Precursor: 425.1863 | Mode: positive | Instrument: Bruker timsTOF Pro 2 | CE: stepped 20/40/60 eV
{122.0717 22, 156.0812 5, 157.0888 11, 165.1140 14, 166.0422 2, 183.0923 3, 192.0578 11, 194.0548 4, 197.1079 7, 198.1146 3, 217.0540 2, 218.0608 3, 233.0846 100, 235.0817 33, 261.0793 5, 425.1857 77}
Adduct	[M+H]+
Candidate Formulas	C17H33N2O6PS (-1.6 ppm), C22H25ClN6O (+2.8 ppm), C16H30Cl2N6O3 (+8.0 ppm); 156 CHNOPSFCl formulas within 10 ppm
Formula	C22H25ClN6O
Fragments	261.0793 C14H14ClN2O+, 233.0846 C13H14ClN2+, 197.1079 C13H13N2+, 165.1140 C8H13N4+, 122.0717 C6H8N3+
Name	2-[1-(3-chloro-4-methylphenyl)-3,5-dimethyl-1H-pyrazol-4-yl]-1-[4-(pyrimidin-2-yl)piperazin-1-yl]ethan-1-one
Smiles	Cc1ccc(-n2nc(C)c(CC(=O)N3CCN(c4ncccn4)CC3)c2C)cc1Cl
